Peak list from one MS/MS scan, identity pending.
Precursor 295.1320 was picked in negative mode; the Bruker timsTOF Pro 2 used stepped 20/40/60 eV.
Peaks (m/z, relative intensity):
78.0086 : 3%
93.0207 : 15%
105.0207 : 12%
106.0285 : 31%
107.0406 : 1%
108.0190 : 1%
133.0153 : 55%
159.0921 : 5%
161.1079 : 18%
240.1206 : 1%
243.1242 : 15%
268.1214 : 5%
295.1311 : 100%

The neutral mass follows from [M-H]- as 295.1320 + 1.0073 = 296.1393 Da.
Within 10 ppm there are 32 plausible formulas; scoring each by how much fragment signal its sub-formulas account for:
C12H17FN6O2 -1.4 ppm, 97%
C15H16N6O +2.4 ppm, 97%
C13H21N4O2P -3.2 ppm, 96%
Fragment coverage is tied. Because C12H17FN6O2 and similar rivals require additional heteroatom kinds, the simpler C15H16N6O is chosen (+2.4 ppm; RDBE 11).
Fragment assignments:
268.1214 C14H14N5O-, loss of hydrogen cyanide (CHN)
161.1079 C10H13N2-, loss of C5H2N4O
159.0921 C10H11N2-, loss of C5H4N4O
133.0153 C5HN4O-, loss of C10H14N2
105.0207 C4HN4-, loss of C11H14N2O
93.0207 C3HN4-, loss of C12H14N2O
Solution: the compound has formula C15H16N6O and SMILES N#Cc1ncn(CC(=O)N2CCC(c3ccncc3)CC2)n1.
